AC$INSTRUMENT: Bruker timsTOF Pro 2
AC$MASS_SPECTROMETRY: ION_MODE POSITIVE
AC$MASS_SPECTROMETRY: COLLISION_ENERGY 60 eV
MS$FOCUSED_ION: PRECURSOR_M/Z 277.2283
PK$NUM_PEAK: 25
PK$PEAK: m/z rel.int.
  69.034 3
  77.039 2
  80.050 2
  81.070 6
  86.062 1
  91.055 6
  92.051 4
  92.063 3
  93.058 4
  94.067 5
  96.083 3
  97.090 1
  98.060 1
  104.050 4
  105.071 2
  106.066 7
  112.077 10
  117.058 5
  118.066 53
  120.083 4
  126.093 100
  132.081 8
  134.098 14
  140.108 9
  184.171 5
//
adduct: [M+H]+
formula: C17H28N2O
smiles: CCCC(C)(CC)C(=O)NCC(C)Nc1ccccc1
